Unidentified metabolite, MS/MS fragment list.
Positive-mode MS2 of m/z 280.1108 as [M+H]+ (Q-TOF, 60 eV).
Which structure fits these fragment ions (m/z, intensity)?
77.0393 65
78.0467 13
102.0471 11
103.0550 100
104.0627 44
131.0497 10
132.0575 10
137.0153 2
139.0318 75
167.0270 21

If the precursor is [M+H]+, then M = 280.1108 - 1.0073 = 279.1035 Da.
28 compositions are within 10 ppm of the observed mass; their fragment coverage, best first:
C15H18ClNO2 +3.3 ppm, 99%
C14H18NO3P +3.9 ppm, 99%
C7H15FN7O2P +9.4 ppm, 99%
C13H14FN3O3 +5.7 ppm, 73%
Fragment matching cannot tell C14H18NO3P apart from C15H18ClNO2; the correct formula is C15H18ClNO2 (+3.3 ppm, RDBE 7).
Major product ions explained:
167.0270 C9H8ClO+, loss of C6H11NO
139.0318 C8H8Cl+, loss of C7H11NO2
104.0627 C8H8+, loss of C7H11ClNO2
103.0550 C8H7+, loss of C7H12ClNO2
102.0471 C8H6+, loss of C7H13ClNO2
78.0467 C6H6+, loss of C9H13ClNO2
77.0393 C6H5+, loss of C9H14ClNO2; phenyl
Fragmentation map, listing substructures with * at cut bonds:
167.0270 *Cc1cc(Cl)cc2c1OCC2
With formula C15H18ClNO2, the structure that explains the spectrum is O=C(CC1CCC1)NCc1cc(Cl)cc2c1OCC2.
